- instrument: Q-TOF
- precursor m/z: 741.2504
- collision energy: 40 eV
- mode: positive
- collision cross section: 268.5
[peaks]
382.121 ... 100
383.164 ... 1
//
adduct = [2M+Na]+
neutral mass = 359.1304
formula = C18H21N3O3S
